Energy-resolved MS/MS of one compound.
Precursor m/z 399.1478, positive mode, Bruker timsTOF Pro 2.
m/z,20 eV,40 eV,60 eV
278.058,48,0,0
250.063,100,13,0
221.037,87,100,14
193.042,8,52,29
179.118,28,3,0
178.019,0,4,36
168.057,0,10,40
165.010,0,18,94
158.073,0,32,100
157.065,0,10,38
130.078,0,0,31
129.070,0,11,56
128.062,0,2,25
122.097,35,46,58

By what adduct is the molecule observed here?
[M+H]+
Dominant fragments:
278.058 C14H13ClNO3+, 250.063 C13H13ClNO2+, 221.037 C12H10ClO2+, 193.042 C11H10ClO+, 179.118 C10H15N2O+, 178.019 C10H7ClO+, 165.010 C9H6ClO+, 157.065 C11H9O+
What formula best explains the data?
C22H23ClN2O3
SMILES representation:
Cc1cccc(C)c1NC(=O)CNC(=O)C1CC12CCOc1ccc(Cl)cc12
